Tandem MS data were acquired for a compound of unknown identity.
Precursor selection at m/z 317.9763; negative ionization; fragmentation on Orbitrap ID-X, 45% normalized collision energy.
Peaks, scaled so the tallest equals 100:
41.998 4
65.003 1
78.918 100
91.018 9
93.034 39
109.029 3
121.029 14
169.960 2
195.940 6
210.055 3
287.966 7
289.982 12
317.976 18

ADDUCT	[M-H]-
PRECURSOR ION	C14H9BrNO3-
FORMULA	C14H10BrNO3
GROUPS	amide, benzene ring, aryl bromide
SMILES	O=C(Nc1cccc(Br)c1)c1ccc2c(c1)OCO2
